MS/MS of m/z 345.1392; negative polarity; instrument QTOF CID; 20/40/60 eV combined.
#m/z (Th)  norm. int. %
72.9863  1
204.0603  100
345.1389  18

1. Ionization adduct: [M-H]-
2. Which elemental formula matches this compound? C17H22N4O2S
3. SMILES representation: O=C(NCC1CCC(O)C1)Nc1nnc(-c2cc(C)cc(C)c2)s1
